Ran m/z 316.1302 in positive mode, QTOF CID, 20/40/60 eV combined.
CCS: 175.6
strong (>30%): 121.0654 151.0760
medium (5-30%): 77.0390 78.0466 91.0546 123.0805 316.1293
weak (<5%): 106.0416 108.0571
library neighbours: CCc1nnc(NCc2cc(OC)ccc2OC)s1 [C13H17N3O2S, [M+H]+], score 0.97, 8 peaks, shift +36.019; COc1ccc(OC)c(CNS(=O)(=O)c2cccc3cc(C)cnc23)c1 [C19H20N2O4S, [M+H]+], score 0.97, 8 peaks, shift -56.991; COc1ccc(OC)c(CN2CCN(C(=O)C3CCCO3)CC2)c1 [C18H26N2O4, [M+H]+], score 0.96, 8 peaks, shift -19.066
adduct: [M+H]+
candidate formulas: C16H17N3O4 (+3.2 ppm), C11H18ClN7O2 (+5.9 ppm), C13H21N3O4S (-7.5 ppm), C17H18FN3S (+7.5 ppm); 44 CHNOPSFCl formulas within 10 ppm
formula: C16H17N3O4
precursor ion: C16H18N3O4+
fragments: 151.0760 C9H11O2+; 123.0805 C8H11O+; 121.0654 C8H9O+; 91.0546 C7H7+; 77.0390 C6H5+
diagnostic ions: 91.0546 = benzyl/tropylium, 77.0390 = phenyl
smiles: c1(CNc2nnc(-c3ccoc3C)o2)cc(OC)ccc1OC
